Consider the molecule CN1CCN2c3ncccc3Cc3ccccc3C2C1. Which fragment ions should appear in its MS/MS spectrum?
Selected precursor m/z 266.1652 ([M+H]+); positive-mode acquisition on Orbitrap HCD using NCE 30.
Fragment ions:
BIG PEAKS (over 30%): [195.0916 [C13H11N2+],72.0806 [C4H10N+]]
MID-SIZE PEAKS (5 to 30%): [266.1649 [C17H20N3+],209.1073 [C14H13N2+]]
SMALL PEAKS (up to 5%): [235.1230 [C16H15N2+],223.1230 [C15H15N2+]]
